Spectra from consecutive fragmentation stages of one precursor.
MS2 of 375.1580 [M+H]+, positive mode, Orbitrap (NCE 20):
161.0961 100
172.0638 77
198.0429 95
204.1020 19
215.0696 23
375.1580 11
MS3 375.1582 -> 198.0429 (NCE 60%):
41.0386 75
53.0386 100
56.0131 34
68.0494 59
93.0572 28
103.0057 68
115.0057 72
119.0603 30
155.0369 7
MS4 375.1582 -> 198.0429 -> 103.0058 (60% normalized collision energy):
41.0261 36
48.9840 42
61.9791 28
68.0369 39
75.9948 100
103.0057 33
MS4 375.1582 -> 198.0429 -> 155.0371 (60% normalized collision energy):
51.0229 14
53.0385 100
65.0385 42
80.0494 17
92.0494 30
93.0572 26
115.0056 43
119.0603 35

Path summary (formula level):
C19H24ClN4O2+ -(C11H15NO)-> C8H9ClN3O+ -(C5H5NO)-> C3H4ClN2+
C19H24ClN4O2+ -(C11H15NO)-> C8H9ClN3O+ -(CHNO)-> C7H8ClN2+
{"formula": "C19H23ClN4O2", "smiles": "COc1ccccc1C1(CNC(=O)N2CCC(n3cc(Cl)cn3)C2)CC1"}
